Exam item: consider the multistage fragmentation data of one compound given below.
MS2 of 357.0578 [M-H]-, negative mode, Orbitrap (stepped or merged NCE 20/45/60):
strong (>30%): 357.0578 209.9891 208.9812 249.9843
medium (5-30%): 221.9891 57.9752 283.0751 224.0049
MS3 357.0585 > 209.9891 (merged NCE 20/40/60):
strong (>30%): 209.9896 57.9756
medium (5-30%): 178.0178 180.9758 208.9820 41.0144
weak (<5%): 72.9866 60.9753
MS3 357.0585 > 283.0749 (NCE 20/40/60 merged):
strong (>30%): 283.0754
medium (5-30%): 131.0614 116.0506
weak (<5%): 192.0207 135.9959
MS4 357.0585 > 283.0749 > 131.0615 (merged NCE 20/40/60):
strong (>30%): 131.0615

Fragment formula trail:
C17H14ClN4OS- -(C9H9NO)-> C8H5ClN3S-
formula	C17H15ClN4OS
smiles	Cc1ccccc1NC(=O)CSc1n[nH]c(-c2ccc(Cl)cc2)n1
